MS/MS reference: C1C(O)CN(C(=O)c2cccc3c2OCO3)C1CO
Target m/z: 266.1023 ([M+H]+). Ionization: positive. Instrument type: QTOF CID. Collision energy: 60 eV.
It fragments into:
{"ms2": [[65.0397,43,"C5H5+"],[77.0398,50,"C6H5+"],[91.0189,125,"C6H3O+"],[93.0344,68,"C6H5O+"],[119.0139,62,"C7H3O2+"],[121.0290,208,"C7H5O2+"],[149.0242,1000,"C8H5O3+"]]}
